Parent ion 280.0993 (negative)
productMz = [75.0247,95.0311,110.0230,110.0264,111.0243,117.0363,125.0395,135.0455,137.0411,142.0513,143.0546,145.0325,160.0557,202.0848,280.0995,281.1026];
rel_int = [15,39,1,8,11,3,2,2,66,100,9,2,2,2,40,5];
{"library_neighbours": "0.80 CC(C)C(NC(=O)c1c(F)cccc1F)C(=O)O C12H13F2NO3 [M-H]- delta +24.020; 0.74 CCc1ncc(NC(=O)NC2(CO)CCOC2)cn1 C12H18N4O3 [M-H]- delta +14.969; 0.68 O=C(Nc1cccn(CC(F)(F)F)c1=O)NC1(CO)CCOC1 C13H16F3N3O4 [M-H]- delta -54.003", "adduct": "[M-H]-", "candidate_formulas": "C14H16FNO4 (+0.9 ppm), C8H20N5O2PS (-3.4 ppm), C12H13F2N5O (-8.0 ppm); 26 CHNOPSFCl formulas within 10 ppm", "formula": "C14H16FNO4", "fragments": "142.0513 C6H8NO3-, 137.0411 C8H6FO-, 95.0311 C6H4F-", "rdbe": "7", "groups": "carboxylic acid, amide, methoxy, benzene ring, aryl fluoride", "name": "2-{[1-(2-fluoro-6-methoxyphenyl)ethyl]carbamoyl}cyclopropane-1-carboxylic acid", "smiles": "COc1cccc(F)c1C(C)NC(=O)C1CC1C(=O)O", "instrument": "Bruker timsTOF Pro 2", "collision_energy": "stepped 20/40/60 eV", "ccs": "164.8"}
